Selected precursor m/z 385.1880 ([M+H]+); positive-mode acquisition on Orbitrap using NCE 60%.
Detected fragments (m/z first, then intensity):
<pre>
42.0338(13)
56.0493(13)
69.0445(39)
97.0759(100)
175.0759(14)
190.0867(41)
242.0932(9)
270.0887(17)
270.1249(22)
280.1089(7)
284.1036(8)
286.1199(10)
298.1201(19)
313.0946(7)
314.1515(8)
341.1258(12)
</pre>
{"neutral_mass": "384.1798", "precursor_ion": "C20H25N4O4+", "fragments": "341.1258 C17H17N4O4+", "formula": "C20H24N4O4", "rdbe": "11", "class": "Imidazopyrimidines / Purines and purine derivatives", "groups": "methoxy; benzene ring; imidazole; pyrimidine", "smiles": "CCn1c(=O)c2c(nc(C=Cc3ccc(OC)c(OC)c3)n2C)n(CC)c1=O", "name": "Istradefylline"}
